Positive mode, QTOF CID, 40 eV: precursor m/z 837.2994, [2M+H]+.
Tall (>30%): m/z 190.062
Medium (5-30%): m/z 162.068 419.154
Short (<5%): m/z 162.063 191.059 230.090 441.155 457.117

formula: C23H22N4O2S
fragments: 190.062 C9H8N3O2+
smiles: Cc1ccc(Sc2ccc(NC(=O)Cc3c(C)[nH]c4ccnn4c3=O)cc2)c(C)c1
